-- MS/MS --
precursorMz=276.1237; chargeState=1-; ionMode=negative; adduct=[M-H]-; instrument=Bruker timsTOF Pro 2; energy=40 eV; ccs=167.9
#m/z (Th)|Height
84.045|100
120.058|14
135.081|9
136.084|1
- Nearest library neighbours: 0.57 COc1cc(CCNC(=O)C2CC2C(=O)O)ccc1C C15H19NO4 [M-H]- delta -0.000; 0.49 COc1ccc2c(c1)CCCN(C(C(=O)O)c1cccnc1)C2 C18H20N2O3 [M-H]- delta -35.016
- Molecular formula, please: C15H19NO4
- Determine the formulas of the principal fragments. 135.081 C9H11O-, 120.058 C8H8O-, 84.045 C4H6NO-
- Putative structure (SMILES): C(CNC(=O)C1(C(=O)O)CC1)c1ccc(C)c(OC)c1
